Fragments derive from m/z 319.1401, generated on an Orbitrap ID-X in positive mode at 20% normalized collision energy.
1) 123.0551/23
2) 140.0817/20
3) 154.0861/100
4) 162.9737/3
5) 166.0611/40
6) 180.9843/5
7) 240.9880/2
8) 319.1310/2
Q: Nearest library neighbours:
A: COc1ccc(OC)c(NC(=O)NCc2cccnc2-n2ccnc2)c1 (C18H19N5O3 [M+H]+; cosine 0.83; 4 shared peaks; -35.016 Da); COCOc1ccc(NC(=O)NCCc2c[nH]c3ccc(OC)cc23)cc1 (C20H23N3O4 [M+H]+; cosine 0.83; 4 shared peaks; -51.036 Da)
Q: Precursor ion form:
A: [M+H]+
Q: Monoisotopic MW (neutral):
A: 318.1328
Q: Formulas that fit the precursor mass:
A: C15H18N4O4 (+0.1 ppm), C11H22F3N2O3P (+2.5 ppm), C9H24Cl2N6O2 (-3.0 ppm), C14H22O8 (+4.3 ppm); 24 CHNOPSFCl formulas within 5 ppm
Q: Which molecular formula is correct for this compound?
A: C15H18N4O4
Q: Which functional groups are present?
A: methoxy, urea, benzene ring
Q: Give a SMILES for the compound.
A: COc1ccc(NC(=O)NCCn2ncccc2=O)c(OC)c1
